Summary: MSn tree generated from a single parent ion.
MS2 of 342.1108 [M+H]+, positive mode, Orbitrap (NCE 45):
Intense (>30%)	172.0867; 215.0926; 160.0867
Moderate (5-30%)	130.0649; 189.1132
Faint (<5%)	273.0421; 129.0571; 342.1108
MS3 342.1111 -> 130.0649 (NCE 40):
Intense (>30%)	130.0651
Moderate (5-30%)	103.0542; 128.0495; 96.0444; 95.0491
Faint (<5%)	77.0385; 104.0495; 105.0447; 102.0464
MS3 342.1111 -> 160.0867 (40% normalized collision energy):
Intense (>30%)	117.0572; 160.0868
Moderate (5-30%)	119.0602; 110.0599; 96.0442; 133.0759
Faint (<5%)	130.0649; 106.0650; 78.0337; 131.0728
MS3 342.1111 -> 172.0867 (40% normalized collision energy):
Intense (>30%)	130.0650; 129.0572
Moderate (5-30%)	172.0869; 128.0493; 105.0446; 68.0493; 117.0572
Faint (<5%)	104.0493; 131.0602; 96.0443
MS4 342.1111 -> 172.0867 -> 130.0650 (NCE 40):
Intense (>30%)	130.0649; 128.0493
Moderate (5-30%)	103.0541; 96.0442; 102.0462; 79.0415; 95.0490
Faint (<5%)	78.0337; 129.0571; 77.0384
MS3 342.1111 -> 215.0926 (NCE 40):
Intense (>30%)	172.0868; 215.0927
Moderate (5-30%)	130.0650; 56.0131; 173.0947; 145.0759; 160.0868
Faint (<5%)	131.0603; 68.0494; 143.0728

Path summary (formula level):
C17H17ClN5O+ -(C8H7ClN2O)-> C9H10N3+
C17H17ClN5O+ -(C7H7ClN2O)-> C10H10N3+ -(CH2N2)-> C9H8N+
C17H17ClN5O+ -(C6H6ClN)-> C11H11N4O+
- Molecular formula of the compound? C17H16ClN5O
- Identify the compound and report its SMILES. Cn1nc(-c2ccccn2)cc1CNC(=O)Nc1ccccc1Cl
